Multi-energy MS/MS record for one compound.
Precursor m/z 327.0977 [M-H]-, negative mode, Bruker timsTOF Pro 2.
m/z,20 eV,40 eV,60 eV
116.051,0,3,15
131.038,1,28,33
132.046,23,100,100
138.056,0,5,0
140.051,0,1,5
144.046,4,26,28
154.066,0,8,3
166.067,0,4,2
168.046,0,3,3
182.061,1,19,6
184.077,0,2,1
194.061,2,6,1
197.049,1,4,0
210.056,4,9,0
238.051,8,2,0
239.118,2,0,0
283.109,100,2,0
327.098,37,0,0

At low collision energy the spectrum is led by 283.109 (C16H15N2O3-); at high energy, 132.046 (C8H6NO-) takes over.
Fragment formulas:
283.109 C16H15N2O3-; 182.061 C12H8NO-; 144.046 C9H6NO-; 132.046 C8H6NO-; 131.038 C8H5NO-; 116.051 C8H6N-
Identify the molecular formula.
C17H16N2O5
Give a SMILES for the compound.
CN(CC(=O)O)C(=O)c1occc1CN1C(=O)Cc2ccccc21
